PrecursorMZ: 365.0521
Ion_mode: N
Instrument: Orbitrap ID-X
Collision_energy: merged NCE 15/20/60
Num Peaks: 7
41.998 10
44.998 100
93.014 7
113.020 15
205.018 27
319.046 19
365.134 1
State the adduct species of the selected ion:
[M+HCOO]-
Provide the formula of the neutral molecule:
C14H10F2N4OS
Which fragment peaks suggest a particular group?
41.998 = cyanate
Annotated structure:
O=C(NCc1cn(-c2ccsc2)nn1)c1c(F)cccc1F
